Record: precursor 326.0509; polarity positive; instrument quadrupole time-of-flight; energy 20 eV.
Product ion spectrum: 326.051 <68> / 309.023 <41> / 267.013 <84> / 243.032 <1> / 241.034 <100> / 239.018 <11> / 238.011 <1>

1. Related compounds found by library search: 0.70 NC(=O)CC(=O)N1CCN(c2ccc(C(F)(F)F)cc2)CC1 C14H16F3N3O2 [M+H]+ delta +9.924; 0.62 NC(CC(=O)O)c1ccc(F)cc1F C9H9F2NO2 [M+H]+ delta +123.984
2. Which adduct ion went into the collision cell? [M+H]+
3. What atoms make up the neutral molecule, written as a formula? C13H16BrN3O2
4. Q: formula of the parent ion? C13H17BrN3O2+
5. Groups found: amide; aniline nitrogen; benzene ring; piperazine; aryl bromide
6. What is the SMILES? NC(=O)CC(=O)N1CCN(c2cccc(Br)c2)CC1
